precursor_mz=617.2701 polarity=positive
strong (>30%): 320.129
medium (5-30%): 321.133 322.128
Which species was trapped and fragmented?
[2M+Na]+
What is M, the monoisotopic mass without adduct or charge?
297.1399
Provide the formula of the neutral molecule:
C15H23NO3S
Fragment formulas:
320.129 C15H23NNaO3S+
Which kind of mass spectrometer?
Bruker timsTOF Pro 2
CE:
20 eV
CCS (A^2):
262.1
